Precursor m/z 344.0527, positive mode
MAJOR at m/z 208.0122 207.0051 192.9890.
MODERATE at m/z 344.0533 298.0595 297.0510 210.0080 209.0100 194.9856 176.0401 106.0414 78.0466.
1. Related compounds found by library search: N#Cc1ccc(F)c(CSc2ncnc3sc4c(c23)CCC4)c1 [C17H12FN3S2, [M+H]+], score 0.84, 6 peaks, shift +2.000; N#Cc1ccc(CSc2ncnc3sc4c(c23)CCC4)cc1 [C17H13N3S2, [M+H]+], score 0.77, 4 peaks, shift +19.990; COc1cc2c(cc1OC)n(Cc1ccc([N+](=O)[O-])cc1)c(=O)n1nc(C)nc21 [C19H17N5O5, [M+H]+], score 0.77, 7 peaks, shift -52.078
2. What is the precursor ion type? [M+H]+
3. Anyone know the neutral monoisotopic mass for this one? 343.0449
4. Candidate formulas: C12H10FN3O8 (+0.7 ppm), C16H13N3O2S2 (+1.5 ppm), C10H11Cl2N9O (-2.7 ppm), C8H14F4NO7P (+3.0 ppm), C11H13F4N3OS2 (+5.3 ppm); 110 CHNOPSFCl formulas within 10 ppm
5. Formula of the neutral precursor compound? C16H13N3O2S2
6. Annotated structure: O=[N+]([O-])c1ccc(CSc2ncnc3sc4c(c23)CCC4)cc1
7. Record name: 12-{[(4-nitrophenyl)methyl]sulfanyl}-7-thia-9,11-diazatricyclo[6.4.0.0,2,6]dodeca-1(12),2(6),8,10-tetraene
8. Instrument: Bruker timsTOF Pro 2
9. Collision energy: 40 eV
10. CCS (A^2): 184.2
